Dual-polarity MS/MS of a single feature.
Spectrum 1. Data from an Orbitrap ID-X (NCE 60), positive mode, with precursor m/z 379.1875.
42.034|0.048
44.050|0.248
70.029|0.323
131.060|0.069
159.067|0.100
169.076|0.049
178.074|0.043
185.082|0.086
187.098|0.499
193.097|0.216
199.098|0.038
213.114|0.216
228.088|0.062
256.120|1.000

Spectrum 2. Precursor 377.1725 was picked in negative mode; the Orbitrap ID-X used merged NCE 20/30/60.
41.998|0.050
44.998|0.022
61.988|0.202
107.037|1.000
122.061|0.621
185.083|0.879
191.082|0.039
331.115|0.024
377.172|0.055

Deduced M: 378.1802 from 379.1875 as [M+H]+, 378.1798 from 377.1725 as [M-H]-.
Formula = C20H22N6O2
Fragments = from the [M+H]+ precursor, 256.120 C13H14N5O+, 193.097 C10H13N2O2+, 187.098 C10H11N4+, 70.029 C3H4NO+, 44.050 C2H6N+
Smiles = COc1ccccc1NC(=O)NCCn1nc(-c2cnccn2)cc1C1CC1
